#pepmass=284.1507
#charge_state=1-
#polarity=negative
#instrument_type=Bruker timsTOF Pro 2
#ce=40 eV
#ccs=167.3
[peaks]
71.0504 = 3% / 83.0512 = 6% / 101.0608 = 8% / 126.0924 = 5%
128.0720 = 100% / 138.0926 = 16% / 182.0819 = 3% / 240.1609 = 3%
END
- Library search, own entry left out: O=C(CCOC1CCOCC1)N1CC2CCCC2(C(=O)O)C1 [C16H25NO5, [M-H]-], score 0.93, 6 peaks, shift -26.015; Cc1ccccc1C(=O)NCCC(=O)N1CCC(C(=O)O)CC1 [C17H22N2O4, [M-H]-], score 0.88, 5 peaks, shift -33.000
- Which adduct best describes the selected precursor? [M-H]-
- What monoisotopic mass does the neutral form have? 285.1576
- Possible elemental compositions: C14H23NO5 (+1.2 ppm), C15H27NS2 (-1.8 ppm), C11H24FNO6 (-2.8 ppm), C12H20FN5O2 (-7.5 ppm); 14 CHNOPSFCl formulas within 10 ppm
- Formula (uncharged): C14H23NO5
- Annotated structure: O=C(O)C1CCCN(C(=O)CCOCC2CCCO2)C1
